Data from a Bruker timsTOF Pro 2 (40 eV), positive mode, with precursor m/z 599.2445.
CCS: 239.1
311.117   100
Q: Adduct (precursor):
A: [2M+Na]+
Q: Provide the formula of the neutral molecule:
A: C16H17FN2O2
